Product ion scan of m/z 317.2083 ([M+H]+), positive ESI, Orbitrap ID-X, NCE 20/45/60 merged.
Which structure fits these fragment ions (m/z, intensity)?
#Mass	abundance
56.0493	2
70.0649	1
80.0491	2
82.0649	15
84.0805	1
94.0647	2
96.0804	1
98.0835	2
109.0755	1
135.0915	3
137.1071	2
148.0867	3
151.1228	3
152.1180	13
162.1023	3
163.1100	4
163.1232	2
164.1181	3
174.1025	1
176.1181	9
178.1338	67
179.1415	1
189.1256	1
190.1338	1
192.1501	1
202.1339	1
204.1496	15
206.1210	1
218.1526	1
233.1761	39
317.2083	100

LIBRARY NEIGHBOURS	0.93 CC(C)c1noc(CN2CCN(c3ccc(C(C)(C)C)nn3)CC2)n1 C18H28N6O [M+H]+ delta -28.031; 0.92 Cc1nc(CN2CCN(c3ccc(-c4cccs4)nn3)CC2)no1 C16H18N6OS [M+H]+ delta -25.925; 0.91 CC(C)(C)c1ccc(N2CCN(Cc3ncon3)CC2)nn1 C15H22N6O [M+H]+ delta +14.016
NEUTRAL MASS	316.2012
FORMULA	C16H24N6O
FRAGMENTS	233.1761 C13H21N4+; 204.1496 C12H18N3+; 178.1338 C10H16N3+
GROUPS	tertiary amine, piperazine, pyrimidine
SMILES	CCc1c(C)nc(C)nc1N1CCN(Cc2nnc(C)o2)CC1
